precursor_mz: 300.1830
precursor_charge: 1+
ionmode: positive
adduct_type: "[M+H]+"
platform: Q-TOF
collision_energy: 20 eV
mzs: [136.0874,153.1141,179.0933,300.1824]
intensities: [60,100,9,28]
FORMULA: C16H21N5O
FRAGMENTS: 179.0933 C8H11N4O+, 153.1141 C7H13N4+, 136.0874 C7H10N3+
SMILES: C1CCC(NC(=O)Nc2ccc(CC)cc2)c2nc(C)nn21
NAME: 1-(4-ethylphenyl)-3-{2-methyl-5H,6H,7H,8H-[1,2,4]triazolo[1,5-a]pyridin-8-yl}urea
